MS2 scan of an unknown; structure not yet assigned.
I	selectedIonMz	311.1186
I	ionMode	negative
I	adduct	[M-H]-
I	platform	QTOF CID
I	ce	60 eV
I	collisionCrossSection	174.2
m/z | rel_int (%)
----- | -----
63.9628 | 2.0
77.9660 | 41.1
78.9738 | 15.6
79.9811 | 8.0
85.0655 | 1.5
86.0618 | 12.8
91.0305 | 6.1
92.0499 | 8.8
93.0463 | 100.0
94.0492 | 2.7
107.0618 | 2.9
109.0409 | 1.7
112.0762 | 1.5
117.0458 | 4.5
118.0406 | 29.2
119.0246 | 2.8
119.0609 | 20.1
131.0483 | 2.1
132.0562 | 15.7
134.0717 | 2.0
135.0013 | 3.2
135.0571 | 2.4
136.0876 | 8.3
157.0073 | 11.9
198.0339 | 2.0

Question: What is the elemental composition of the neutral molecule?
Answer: C13H20N4O3S
Question: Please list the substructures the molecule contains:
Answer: amide, sulfonamide, pyridine, piperazine
Question: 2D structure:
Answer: CC(C)C(=O)N1CCN(c2ncccc2S(N)(=O)=O)CC1
Question: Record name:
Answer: 2-[4-(2-methylpropanoyl)piperazin-1-yl]pyridine-3-sulfonamide
